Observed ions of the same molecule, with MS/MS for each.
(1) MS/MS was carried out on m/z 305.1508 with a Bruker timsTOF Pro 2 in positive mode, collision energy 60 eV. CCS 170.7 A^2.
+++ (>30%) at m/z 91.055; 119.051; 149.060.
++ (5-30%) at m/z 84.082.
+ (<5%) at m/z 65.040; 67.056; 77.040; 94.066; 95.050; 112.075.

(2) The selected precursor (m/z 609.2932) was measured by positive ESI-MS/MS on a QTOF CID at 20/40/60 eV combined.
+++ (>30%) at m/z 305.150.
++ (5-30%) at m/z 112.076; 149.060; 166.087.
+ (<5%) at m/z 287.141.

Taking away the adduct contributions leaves 304.1435 from 305.1508 as [M+H]+; 304.1430 from 609.2932 as [2M+H]+.
Molecular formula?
C16H20N2O4
Assigned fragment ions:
from the [M+H]+ precursor, 149.060 C9H9O2+; 119.051 C8H7O+; 94.066 C6H8N+; 91.055 C7H7+; 84.082 C5H10N+
Structural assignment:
O=C1CCCCC(C(=O)NCCc2ccc3c(c2)OCO3)N1
